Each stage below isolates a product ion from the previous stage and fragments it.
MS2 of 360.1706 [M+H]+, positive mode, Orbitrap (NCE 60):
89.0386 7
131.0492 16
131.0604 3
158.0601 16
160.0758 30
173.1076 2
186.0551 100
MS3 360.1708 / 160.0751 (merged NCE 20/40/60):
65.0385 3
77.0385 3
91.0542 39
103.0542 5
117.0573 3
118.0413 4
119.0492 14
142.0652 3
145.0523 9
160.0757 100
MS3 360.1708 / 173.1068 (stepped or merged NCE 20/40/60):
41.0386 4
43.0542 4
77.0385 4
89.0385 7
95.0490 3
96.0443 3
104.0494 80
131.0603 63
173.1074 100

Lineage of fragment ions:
C22H22N3O2+, minus C12H12N2O gives C10H10NO+
C22H22N3O2+, minus C11H9NO2 gives C11H13N2+
Chemical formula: C22H21N3O2
What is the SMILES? CC(C)n1ccc2c(NC(=O)c3cn(C)c(=O)c4ccccc34)cccc21
